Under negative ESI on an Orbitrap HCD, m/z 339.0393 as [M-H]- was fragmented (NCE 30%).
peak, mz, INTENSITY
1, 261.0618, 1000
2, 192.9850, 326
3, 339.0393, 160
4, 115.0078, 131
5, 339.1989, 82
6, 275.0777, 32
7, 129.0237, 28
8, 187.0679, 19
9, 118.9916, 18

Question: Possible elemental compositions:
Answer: C7H19Cl2FN6S2 (-2.3 ppm), C10H14F2N4O3S2 (-2.8 ppm), C7H16Cl2F2N6OS (+4.2 ppm); 67 CHNOPSFCl formulas within 5 ppm
Question: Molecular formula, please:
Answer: C10H14F2N4O3S2
Question: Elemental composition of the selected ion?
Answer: C10H13F2N4O3S2-
Question: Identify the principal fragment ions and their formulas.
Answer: 261.0618 C9H11F2N4OS-, 192.9850 C3H5N4O2S2-, 115.0078 C2H3N4S-
Question: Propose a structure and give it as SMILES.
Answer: CS(=O)(=O)Nc1nnc(NC(=O)C2CCCC(F)(F)C2)s1
